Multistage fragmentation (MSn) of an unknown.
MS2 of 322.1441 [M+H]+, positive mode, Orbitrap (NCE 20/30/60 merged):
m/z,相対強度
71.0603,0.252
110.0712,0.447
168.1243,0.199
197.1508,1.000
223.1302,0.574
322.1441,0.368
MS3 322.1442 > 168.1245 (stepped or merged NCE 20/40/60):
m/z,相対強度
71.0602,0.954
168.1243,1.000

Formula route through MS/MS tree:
C13H20N7OS+ -(C6H6N2OS)-> C7H14N5+
FORMULA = C13H19N7OS
SMILES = CN(C)c1nc(CNC(=O)Nc2cccs2)nc(N(C)C)n1
